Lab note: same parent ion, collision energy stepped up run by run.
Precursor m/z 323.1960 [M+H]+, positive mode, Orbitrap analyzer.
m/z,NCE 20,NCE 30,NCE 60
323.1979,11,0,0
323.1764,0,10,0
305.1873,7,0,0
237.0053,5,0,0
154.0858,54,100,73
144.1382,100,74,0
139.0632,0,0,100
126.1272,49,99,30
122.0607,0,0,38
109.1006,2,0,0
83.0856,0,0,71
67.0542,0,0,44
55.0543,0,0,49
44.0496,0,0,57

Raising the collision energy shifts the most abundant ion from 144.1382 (C8H18NO+) to 139.0632 (C7H9NO2+).
FRAGMENTS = 154.0858 C8H12NO2+; 144.1382 C8H18NO+; 139.0632 C7H9NO2+; 126.1272 C8H16N+; 122.0607 C7H8NO+; 83.0856 C6H11+; 67.0542 C5H7+; 55.0543 C4H7+
FORMULA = C17H26N2O4
SMILES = COc1ccc(NC(=O)NCC(O)C2CCCCC2)c(OC)c1
